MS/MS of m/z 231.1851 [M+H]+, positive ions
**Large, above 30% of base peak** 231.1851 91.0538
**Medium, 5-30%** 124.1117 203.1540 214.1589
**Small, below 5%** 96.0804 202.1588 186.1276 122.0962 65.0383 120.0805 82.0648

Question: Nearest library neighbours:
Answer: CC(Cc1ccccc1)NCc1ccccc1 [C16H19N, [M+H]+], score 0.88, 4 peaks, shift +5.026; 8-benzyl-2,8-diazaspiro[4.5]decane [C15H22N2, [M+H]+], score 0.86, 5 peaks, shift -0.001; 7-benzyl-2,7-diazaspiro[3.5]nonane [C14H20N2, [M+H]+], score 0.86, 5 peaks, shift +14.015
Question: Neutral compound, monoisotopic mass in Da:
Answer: 230.1783
Question: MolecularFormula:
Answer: C15H22N2
Question: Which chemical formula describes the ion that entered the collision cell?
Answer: C15H23N2+
Question: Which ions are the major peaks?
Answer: 203.1540 C13H19N2+, 124.1117 C8H14N+, 91.0538 C7H7+
Question: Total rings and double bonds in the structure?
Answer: 6
Question: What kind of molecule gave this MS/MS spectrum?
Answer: Piperidines / Benzylpiperidines
Question: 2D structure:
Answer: C1CNCC12CCCCN2Cc1ccccc1
Question: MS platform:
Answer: Orbitrap ID-X
Question: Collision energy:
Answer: NCE 20/45/60 merged
